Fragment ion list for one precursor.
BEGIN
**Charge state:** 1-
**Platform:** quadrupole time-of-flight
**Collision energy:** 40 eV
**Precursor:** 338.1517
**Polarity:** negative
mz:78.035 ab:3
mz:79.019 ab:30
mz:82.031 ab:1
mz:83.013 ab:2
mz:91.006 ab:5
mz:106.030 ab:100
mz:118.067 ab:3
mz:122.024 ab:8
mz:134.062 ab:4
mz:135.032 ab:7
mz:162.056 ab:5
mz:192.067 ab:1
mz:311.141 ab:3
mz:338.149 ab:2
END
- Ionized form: [M-H]-
- Candidate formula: C19H21N3O3
- Compute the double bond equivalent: 11
- Enter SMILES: Cc1oc(C#N)cc1C(=O)NCC1CC(O)CN1Cc1ccccc1
